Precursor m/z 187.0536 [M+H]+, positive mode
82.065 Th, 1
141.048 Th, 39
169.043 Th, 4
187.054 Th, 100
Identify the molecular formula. C7H10N2O2S
Interpreted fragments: 169.043 C7H9N2OS+, 141.048 C6H9N2S+
Give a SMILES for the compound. C(=O)(O)c1nc(N)sc1C(C)C
Instrument: Orbitrap ID-X
Which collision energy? NCE 20%
